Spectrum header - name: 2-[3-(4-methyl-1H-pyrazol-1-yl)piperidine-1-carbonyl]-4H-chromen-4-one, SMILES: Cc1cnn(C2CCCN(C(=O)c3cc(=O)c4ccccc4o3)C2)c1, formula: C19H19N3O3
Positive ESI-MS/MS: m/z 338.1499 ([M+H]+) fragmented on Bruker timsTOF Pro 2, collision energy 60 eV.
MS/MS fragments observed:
mz=77.0394 rel=5 assignment=C6H5+;
mz=89.0390 rel=100;
mz=91.0550 rel=5;
mz=101.0391 rel=34 assignment=C8H5+;
mz=103.0547 rel=5 assignment=C8H7+;
mz=108.0447 rel=5 assignment=C6H6NO+;
mz=121.0287 rel=21;
mz=131.0497 rel=37 assignment=C9H7O+;
mz=136.0760 rel=4;
mz=147.0445 rel=7 assignment=C9H7O2+;
mz=159.0445 rel=7;
mz=171.0450 rel=5
Ion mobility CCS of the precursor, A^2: 181.1
